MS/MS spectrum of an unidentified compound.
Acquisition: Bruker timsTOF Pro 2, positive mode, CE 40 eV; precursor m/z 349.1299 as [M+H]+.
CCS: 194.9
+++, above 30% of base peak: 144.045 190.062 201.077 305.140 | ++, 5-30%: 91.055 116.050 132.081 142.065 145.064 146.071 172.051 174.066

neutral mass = 348.1222
diagnostic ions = 91.055 = benzyl/tropylium
formula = C19H16N4O3
groups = carboxylic acid, amide, benzene ring
smiles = O=C(O)C1Cc2ccccc2CN1C(=O)c1ccc(-n2ccnn2)cc1
